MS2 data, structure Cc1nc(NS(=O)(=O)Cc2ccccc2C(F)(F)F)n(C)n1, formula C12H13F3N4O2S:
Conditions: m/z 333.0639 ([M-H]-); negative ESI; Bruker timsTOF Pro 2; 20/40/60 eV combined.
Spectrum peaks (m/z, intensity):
Major (30-100%): 110.0604 333.0646 [C12H12F3N4O2S-]
Moderate (5-30%): 82.0418 109.0523 [C4H5N4-] 174.0216
Minor (0-5%): 145.0264 [C7H4F3-]
